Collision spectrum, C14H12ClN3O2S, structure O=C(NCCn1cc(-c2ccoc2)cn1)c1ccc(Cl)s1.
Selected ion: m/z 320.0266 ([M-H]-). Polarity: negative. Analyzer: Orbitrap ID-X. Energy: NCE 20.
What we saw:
BEGIN PEAKS
116.9564, 100
133.0400, 30
202.0612, 21
320.0257, 18
END PEAKS
